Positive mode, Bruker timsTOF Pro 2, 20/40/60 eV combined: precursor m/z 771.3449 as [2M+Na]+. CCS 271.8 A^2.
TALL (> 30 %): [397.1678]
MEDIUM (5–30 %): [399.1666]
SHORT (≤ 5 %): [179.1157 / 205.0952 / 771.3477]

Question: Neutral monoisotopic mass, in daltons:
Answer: 374.1776
Question: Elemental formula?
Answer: C19H26N4O2S
Question: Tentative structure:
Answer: Cc1nc(SCC(=O)NCCN2CCCCCC2=O)c(C#N)c(C)c1C
